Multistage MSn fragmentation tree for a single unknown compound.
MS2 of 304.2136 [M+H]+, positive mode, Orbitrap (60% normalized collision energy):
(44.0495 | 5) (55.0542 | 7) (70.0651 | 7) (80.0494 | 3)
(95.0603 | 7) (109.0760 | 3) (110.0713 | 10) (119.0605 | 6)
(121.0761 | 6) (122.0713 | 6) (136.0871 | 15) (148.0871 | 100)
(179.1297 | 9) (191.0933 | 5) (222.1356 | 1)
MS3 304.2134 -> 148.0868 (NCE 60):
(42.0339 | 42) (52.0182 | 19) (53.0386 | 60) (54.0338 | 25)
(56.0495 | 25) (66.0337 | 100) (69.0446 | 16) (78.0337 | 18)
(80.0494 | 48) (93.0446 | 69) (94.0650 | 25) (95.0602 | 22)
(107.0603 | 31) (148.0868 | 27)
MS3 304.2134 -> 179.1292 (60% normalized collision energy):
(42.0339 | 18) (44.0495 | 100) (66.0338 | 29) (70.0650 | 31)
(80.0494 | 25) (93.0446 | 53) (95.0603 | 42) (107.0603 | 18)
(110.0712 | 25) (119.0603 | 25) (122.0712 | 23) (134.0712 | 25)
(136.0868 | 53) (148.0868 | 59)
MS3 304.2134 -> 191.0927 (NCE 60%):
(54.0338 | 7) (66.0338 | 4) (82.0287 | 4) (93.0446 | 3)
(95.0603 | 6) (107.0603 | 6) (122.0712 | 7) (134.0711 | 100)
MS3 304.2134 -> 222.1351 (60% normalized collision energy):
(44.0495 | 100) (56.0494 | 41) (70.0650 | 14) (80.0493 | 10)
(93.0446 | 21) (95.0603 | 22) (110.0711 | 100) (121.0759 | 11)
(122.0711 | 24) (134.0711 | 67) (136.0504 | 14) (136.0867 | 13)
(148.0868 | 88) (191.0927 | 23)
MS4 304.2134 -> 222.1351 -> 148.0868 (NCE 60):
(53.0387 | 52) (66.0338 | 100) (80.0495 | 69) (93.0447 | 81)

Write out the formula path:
C16H26N5O+ -(C8H16N2O)-> C8H10N3+
C16H26N5O+ -(C7H11NO)-> C9H15N4+
C16H26N5O+ -(C7H15N)-> C9H11N4O+
C16H26N5O+ -(C6H10)-> C10H16N5O+ -(C2H6N2O)-> C8H10N3+
Formula	C16H25N5O
Smiles	Cc1ccc(N2CC(N(C)C(=O)NC3CCCCC3)C2)nn1
